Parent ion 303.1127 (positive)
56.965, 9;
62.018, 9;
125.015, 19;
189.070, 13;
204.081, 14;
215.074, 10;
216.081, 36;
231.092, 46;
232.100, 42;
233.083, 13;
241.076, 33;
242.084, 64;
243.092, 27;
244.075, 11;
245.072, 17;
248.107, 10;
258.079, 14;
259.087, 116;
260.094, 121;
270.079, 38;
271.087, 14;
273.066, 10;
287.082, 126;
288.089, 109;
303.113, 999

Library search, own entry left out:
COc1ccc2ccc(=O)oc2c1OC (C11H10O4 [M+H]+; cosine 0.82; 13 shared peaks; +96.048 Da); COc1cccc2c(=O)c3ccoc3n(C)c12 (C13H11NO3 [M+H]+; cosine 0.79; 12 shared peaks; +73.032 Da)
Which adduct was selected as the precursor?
[M+H]+
Elemental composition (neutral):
C19H14N2O2
Which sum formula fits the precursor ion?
C19H15N2O2+
Functional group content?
methoxy, nitrile, benzene ring, pyridine, furan
Proposed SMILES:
COc1nc2c(c(-c3ccco3)c1C#N)CCc1ccccc1-2
What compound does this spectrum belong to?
4-(2-furyl)-2-methoxy-5,6-dihydrobenzo[h]quinoline-3-carbonitrile
Which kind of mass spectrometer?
Orbitrap ID-X
CE:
NCE 20/45/60 merged
